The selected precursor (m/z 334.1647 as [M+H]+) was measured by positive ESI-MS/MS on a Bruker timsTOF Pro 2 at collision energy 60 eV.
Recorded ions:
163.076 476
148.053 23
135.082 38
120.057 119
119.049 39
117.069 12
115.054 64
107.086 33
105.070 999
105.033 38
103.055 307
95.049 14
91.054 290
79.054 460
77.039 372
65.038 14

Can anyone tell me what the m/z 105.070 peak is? C8H9+. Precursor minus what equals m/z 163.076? C8H13NO3. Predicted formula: C18H23NO5. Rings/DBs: 8. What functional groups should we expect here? carboxylic acid; amide; methoxy; benzene ring; pyrrolidine. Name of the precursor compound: (3aS,7aS)-2-(4-methoxy-3,5-dimethylbenzoyl)-octahydropyrano[3,4-c]pyrrole-7a-carboxylic acid. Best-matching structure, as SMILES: COc1c(C)cc(C(=O)N2CC3COCCC3(C(=O)O)C2)cc1C.
